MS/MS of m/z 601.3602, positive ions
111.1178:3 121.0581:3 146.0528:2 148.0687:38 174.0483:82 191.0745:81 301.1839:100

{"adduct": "[2M+H]+", "neutral_mass": "300.1762", "formula": "C14H22F2N4O", "fragments": "301.1839 C14H23F2N4O+; 191.0745 C6H9F2N4O+; 148.0687 C5H8F2N3+", "groups": "urea; pyrazole", "smiles": "CC1(C)CCC(NC(=O)Nc2cnn(CC(F)F)c2)CC1", "instrument": "Bruker timsTOF Pro 2", "collision_energy": "60 eV", "ccs": "258.7"}
